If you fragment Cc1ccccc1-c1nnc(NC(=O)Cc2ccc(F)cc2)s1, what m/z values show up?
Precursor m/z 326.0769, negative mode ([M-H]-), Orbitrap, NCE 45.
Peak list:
41.014	35
57.976	473
72.987	55
135.026	93	C8H4FO-
177.047	999
190.045	223	C9H8N3S-
